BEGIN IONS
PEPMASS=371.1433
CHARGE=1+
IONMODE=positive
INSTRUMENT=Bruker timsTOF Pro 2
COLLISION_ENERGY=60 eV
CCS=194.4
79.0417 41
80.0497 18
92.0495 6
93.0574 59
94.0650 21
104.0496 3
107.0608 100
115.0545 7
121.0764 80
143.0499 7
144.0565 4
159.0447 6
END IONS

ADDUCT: [M+H]+
FORMULA: C20H22N2O3S
NAME: N-methyl-4-(propan-2-yloxy)-N-[(pyridin-3-yl)methyl]naphthalene-1-sulfonamide
SMILES: N(C)(Cc1cccnc1)S(=O)(=O)c1ccc(OC(C)C)c2ccccc12
